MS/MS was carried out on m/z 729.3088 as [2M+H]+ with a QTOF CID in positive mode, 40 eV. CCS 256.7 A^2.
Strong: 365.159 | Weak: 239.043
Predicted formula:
C18H19F3N4O
Groups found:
amide; tertiary amine; benzene ring; piperazine; pyrrolidine; pyrazole; trifluoromethyl
Which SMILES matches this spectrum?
O=C(c1cccc(-n2nccc2C(F)(F)F)c1)N1CCN2CCCC2C1
